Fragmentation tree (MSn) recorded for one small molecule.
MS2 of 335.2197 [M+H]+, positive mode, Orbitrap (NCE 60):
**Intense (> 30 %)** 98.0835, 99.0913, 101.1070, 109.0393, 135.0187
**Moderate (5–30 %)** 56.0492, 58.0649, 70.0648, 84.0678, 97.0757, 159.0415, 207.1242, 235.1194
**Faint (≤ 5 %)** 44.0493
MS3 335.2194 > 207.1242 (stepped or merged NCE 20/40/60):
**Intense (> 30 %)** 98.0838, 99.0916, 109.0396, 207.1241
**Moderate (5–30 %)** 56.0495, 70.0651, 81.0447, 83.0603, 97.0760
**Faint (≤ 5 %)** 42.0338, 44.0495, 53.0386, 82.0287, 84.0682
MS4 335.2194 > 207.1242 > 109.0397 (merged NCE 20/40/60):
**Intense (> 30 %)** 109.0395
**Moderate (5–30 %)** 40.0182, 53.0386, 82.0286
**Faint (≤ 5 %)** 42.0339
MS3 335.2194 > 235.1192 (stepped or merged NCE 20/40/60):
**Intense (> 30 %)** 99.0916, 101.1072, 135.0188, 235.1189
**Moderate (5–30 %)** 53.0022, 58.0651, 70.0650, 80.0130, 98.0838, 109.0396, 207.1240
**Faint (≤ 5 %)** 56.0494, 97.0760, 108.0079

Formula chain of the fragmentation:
C16H27N6O2+ -(C6H12N2O)-> C10H15N4O+ -(C5H10N2)-> C5H5N2O+
C16H27N6O2+ -(C5H12N2)-> C11H15N4O2+
1. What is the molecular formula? C16H26N6O2
2. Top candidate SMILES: C1CN(C(=O)Cc2[nH]ncc2C(=O)N2CCN(C)CC2)CCN1C
